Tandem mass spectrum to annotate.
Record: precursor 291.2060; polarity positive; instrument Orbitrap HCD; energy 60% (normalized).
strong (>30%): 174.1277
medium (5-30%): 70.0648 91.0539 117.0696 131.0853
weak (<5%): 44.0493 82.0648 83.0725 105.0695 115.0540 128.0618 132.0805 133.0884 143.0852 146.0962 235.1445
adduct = [M+H]+
formula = C17H26N2O2
smiles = CN1CC(NC(=O)OC(C)(C)C)CC(c2ccccc2)C1
